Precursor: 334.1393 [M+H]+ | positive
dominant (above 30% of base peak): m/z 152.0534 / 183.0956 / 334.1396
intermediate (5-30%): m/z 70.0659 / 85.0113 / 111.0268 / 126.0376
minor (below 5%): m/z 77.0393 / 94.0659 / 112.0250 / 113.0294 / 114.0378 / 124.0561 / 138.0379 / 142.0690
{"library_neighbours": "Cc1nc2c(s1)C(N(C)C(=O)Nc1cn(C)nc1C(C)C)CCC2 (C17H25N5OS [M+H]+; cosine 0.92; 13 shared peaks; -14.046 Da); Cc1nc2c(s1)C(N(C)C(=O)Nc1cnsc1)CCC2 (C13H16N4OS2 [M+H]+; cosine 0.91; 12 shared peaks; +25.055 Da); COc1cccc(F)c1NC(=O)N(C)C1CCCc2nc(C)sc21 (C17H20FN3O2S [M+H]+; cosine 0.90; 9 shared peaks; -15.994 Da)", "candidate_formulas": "C17H20FN3OS (+2.7 ppm), C10H25Cl2N5O3 (-4.3 ppm), C9H24N3O8P (+5.8 ppm), C19H21ClFNO (+7.4 ppm), C11H25ClFN3O3S (+9.3 ppm); 54 CHNOPSFCl formulas within 10 ppm", "formula": "C17H20FN3OS", "smiles": "Cc1nc2c(s1)C(N(C)C(=O)Nc1ccc(F)cc1C)CCC2", "name": "1-(4-fluoro-2-methylphenyl)-3-methyl-3-(2-methyl-4,5,6,7-tetrahydro-1,3-benzothiazol-7-yl)urea", "instrument": "Bruker timsTOF Pro 2", "collision_energy": "20/40/60 eV combined", "ccs": "181.8"}
